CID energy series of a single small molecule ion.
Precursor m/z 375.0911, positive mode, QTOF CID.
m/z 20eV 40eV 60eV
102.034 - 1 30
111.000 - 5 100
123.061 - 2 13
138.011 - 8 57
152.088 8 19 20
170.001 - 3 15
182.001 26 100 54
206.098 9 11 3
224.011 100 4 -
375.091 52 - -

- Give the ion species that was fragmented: [M+H]+
- Give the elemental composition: C19H16ClFN2O3
- Structure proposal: O=C(CCn1c(=O)oc2cc(Cl)ccc21)N1CCc2cc(F)ccc2C1
